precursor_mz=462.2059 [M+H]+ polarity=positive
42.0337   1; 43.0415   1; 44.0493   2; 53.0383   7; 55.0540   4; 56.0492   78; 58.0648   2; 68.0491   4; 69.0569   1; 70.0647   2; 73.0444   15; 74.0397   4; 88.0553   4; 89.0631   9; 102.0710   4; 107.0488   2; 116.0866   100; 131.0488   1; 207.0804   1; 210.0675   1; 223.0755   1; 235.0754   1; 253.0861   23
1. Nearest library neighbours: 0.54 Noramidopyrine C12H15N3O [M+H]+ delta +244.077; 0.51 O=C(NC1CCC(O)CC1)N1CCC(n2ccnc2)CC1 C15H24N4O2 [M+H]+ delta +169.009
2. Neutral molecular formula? C28H28FNO4
3. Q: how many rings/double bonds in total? 15
4. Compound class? Hydroxyflavonoids
5. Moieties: phenol; tertiary amine; benzene ring
6. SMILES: c12ccc(O)cc1C(C)=C(c1cccc(O)c1)C(c1ccc(OCCN3CC(CF)C3)cc1)O2
7. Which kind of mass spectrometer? Orbitrap ID-X
8. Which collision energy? NCE 60%
